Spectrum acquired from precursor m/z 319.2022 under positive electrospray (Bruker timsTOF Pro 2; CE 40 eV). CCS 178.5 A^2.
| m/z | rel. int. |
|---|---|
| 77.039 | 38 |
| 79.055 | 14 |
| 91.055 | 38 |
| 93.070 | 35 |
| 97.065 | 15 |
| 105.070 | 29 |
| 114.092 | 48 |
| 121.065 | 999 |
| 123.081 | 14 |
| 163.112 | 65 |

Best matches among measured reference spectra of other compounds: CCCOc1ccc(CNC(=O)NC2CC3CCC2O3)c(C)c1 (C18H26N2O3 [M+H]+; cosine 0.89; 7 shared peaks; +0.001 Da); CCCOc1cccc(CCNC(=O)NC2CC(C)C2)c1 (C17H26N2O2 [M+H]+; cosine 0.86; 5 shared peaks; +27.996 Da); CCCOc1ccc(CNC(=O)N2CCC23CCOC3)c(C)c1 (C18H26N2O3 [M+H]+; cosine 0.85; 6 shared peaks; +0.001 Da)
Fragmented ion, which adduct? [M+H]+
Formulas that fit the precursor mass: C18H26N2O3 (+1.8 ppm), C11H23FN8O2 (+6.7 ppm), C18H29ClF2 (+7.3 ppm); 17 CHNOPSFCl formulas within 10 ppm
Anyone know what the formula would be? C18H26N2O3
Annotate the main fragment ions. 163.112 C11H15O+; 121.065 C8H9O+; 114.092 C6H12NO+; 93.070 C7H9+; 91.055 C7H7+; 77.039 C6H5+
Are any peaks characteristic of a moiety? 91.055 = benzyl/tropylium; 77.039 = phenyl
Detected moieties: urea, benzene ring
Structure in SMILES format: Cc1ccc(CNC(=O)NC2CC3CCC2O3)c(OC(C)C)c1
